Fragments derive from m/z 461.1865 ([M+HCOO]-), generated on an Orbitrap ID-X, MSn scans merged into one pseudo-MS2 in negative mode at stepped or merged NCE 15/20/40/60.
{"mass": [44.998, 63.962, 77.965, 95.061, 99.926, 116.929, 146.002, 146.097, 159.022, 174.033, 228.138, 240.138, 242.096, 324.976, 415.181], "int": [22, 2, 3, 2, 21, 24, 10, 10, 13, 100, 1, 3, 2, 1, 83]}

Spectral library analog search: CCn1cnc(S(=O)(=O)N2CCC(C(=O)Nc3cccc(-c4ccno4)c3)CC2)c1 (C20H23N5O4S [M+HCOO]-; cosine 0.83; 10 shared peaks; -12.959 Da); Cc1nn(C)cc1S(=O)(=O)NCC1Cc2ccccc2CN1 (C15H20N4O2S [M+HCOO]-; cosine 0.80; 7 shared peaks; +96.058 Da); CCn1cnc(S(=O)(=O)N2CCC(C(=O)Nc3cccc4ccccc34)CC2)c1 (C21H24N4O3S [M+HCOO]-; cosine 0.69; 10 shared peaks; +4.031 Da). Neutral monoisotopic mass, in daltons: 416.1882. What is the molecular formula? C21H28N4O3S. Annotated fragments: 415.181 C21H27N4O3S-; 77.965 NO2S-. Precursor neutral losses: CH2O2 (formic acid from the adduct) to 415.181. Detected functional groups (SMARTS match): amide; sulfonamide; benzene ring; piperidine; imidazole. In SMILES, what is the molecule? CCn1cnc(S(=O)(=O)N2CCC(C(=O)Nc3cccc4c3CCCC4)CC2)c1.
